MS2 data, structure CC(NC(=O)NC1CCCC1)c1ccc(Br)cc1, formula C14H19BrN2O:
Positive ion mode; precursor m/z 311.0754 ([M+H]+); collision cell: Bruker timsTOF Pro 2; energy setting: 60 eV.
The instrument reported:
{77.0388, 78} | {78.0467, 272} | {103.0545, 260} | {104.0624, 999} | {182.9803, 29}
